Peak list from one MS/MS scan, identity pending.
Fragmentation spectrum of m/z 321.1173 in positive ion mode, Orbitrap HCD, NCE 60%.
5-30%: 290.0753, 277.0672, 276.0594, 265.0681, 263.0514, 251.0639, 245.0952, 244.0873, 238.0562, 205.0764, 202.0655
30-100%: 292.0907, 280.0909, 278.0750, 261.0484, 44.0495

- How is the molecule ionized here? [M+H]+
- Monoisotopic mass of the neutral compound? 320.1096
- Proposed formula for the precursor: C18H17N4S+
- Interpreted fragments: 292.0907 C17H14N3S+; 280.0909 C16H14N3S+; 278.0750 C16H12N3S+; 277.0672 C16H11N3S+; 276.0594 C16H10N3S+; 263.0514 C15H9N3S+; 261.0484 C16H9N2S+; 44.0495 C2H6N+
- Formula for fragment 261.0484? C16H9N2S+
- Fragment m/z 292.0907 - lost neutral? CH3N
- Anyone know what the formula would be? C18H16N4S
- Rings/DBs: 13
- Which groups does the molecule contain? tertiary amine; aniline nitrogen; nitrile; benzene ring; pyridine; thiophene
- Putative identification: 3-amino-6-methyl-4-phenyl-5,6,7,8-tetrahydrothieno[2,3-b][1,6]naphthyridine-2-carbonitrile
- Connectivity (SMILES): CN1CCc2nc3sc(C#N)c(N)c3c(-c3ccccc3)c2C1
